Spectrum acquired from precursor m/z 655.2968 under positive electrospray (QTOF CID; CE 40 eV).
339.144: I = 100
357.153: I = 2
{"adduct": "[2M+Na]+", "formula": "C16H20N4O3", "fragments": "339.144 C16H20N4NaO3+"}
